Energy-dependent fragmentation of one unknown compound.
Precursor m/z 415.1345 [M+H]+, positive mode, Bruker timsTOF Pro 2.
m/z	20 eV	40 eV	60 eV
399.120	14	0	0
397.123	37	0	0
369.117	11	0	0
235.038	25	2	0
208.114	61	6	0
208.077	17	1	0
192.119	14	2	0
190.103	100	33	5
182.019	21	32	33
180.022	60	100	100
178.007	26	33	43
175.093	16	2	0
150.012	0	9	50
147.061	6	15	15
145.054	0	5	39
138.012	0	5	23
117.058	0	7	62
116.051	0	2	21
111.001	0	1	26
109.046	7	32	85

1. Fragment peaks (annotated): 397.123 C21H19ClFN4O+, 235.038 C10H8ClN4O+, 208.114 C12H15FNO+, 208.077 C11H11FNO2+, 192.119 C12H15FN+, 190.103 C12H13FN+, 175.093 C12H12F+, 147.061 C10H8F+
2. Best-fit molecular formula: C21H20ClFN4O2
3. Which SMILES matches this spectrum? O=C(c1cn(-c2ccc(Cl)cc2)nn1)N1CCC(O)(Cc2ccc(F)cc2)CC1
4. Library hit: 1-[1-(4-chlorophenyl)-1H-1,2,3-triazole-4-carbonyl]-4-[(4-fluorophenyl)methyl]piperidin-4-ol
